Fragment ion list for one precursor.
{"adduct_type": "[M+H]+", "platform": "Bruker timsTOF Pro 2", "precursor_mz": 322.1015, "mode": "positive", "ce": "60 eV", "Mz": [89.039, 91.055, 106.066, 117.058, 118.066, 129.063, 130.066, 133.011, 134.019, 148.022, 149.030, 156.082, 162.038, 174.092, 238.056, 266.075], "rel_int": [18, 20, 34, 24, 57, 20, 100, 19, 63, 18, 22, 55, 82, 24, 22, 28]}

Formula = C18H15N3OS
Smiles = O=C1CCCN1c1cccc(-c2csc(-c3ccccn3)n2)c1
